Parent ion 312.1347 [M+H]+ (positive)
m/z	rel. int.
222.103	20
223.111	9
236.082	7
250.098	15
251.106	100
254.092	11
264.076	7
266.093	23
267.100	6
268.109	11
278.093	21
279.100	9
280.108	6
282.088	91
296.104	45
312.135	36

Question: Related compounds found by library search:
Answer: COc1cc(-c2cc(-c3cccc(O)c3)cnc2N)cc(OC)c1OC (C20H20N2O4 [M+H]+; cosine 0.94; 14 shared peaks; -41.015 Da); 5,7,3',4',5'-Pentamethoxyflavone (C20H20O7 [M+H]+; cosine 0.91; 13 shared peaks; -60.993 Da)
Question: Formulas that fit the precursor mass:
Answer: C17H17N3O3 (+1.4 ppm), C14H24ClF2NS (-3.8 ppm), C12H18ClN7O (+4.1 ppm); 18 CHNOPSFCl formulas within 5 ppm
Question: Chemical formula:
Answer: C17H17N3O3
Question: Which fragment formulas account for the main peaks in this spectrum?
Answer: 296.104 C16H14N3O3+, 282.088 C15H12N3O3+, 278.093 C16H12N3O2+, 268.109 C15H14N3O2+, 266.093 C15H12N3O2+, 254.092 C14H12N3O2+, 250.098 C15H12N3O+, 222.103 C14H12N3+
Question: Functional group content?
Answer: methoxy, aniline nitrogen, benzene ring, pyrimidine
Question: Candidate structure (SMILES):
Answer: COc1cc(Nc2ncnc3ccccc23)cc(OC)c1OC
Question: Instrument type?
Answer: Orbitrap ID-X
Question: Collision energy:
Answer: NCE 45
